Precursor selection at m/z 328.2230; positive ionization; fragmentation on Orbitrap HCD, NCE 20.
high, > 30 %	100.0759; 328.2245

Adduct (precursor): [M+H]+
Identify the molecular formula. C16H29N3O4
What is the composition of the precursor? C16H30N3O4+
Enter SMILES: N1(C(=O)CN2CCOCC2)CCN(C(CC(C)C)C(=O)O)CC1
